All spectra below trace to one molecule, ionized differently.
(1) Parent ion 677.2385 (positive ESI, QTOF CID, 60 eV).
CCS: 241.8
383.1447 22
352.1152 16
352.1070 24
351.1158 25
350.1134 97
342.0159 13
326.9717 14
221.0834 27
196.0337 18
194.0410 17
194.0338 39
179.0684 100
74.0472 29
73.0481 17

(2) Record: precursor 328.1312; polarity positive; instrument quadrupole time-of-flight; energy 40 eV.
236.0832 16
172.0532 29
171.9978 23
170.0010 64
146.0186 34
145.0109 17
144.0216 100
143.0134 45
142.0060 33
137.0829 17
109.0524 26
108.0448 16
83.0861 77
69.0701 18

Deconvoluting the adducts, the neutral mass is 327.1246 from 677.2385 as [2M+Na]+, 327.1239 from 328.1312 as [M+H]+.
Give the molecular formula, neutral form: C16H22ClNO4
Peak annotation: from the [M+H]+ precursor, 170.0010 C7H5ClNO2+, 144.0216 C6H7ClNO+, 143.0134 C9H3O2+, 142.0060 C6H5ClNO+, 83.0861 C6H11+
Predicted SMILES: c1cc(Cl)c(OCC)c(NC(=O)CC(CC)(CC)C(=O)O)c1
